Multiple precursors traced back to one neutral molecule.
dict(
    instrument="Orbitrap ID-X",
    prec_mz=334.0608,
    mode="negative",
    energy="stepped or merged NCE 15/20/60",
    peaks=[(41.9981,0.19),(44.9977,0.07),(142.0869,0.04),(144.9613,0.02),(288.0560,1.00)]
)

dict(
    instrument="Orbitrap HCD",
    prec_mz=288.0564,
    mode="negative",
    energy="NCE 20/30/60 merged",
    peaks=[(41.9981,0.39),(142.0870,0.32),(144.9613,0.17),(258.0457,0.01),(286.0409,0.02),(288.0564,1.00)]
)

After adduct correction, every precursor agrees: 289.0626 from 334.0608 as [M+HCOO]-, 289.0637 from 288.0564 as [M-H]-.
formula: C13H17Cl2NO2
fragments: from the [M-H]- precursor, 144.9613 C6H3Cl2-; 142.0870 C7H12NO2-; 41.9981 CNO-
smiles: CC(C)CC(CO)NC(=O)c1cc(Cl)cc(Cl)c1
